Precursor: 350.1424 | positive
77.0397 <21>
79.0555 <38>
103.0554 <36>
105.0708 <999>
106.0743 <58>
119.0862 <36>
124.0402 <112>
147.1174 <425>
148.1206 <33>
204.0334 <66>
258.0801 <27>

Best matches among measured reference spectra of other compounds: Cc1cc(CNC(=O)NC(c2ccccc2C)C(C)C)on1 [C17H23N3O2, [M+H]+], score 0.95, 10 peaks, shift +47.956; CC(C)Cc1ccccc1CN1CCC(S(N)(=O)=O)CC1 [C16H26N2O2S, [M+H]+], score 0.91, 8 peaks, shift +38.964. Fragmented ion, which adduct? [M+H]+. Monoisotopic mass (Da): 349.1348. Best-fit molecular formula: C18H23NO4S. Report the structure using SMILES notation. Cc1ccccc1C(NC(=O)c1ccc(CS(C)(=O)=O)o1)C(C)C. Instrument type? Bruker timsTOF Pro 2. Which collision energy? stepped 20/40/60 eV. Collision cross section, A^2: 181.3.
